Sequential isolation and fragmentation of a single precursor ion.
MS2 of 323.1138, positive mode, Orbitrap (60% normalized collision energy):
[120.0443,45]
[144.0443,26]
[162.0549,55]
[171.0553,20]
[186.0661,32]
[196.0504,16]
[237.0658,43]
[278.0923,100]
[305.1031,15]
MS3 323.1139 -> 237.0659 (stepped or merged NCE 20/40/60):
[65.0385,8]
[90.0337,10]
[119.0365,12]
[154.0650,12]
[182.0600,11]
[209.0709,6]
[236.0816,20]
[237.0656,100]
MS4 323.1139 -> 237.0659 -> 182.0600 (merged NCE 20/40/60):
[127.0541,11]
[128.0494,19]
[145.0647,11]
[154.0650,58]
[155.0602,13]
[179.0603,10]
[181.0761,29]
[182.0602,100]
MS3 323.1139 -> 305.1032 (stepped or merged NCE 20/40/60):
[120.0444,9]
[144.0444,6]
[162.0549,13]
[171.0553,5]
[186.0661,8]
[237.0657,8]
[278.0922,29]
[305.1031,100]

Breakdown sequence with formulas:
C17H15N4O3+ -(H2O)-> C17H13N4O2+
- State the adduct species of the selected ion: [M+H]+
- Top-ranked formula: C17H14N4O3
- Please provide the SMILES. c1(Nc2nccc(Nc3ccccc3C(=O)O)n2)cccc(O)c1
- Give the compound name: 4-anilinopyrimidine 8c
